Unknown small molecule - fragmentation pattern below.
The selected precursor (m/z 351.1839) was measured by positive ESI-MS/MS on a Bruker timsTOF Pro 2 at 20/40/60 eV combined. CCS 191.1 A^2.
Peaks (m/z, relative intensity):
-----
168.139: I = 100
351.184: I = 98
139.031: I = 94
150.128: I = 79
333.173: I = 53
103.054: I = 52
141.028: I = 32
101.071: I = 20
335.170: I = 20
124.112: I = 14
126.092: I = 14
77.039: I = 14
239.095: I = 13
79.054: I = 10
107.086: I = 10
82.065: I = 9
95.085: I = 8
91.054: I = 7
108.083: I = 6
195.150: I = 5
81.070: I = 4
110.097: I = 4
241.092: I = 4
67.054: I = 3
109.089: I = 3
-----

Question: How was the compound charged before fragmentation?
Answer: [M+H]+
Question: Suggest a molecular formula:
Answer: C19H27ClN2O2
Question: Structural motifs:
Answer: amide, alcohol, tertiary amine, benzene ring, piperidine, aryl chloride
Question: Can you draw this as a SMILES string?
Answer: C=CCC1(O)CCN(C(C)C(=O)NC(C)c2ccc(Cl)cc2)CC1
